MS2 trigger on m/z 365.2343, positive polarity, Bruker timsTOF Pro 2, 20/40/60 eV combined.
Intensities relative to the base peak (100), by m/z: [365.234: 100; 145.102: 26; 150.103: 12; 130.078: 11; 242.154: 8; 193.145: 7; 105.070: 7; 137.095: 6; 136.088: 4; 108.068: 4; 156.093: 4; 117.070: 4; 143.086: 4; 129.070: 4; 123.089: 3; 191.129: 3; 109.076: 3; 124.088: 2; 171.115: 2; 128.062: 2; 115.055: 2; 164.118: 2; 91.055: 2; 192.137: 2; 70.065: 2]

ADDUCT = [M+H]+
FORMULA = C22H28N4O
SMILES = Cc1cc(C)cc(C2(C(=O)N3CCN(c4cc(C)nc(C)n4)CC3)CC2)c1
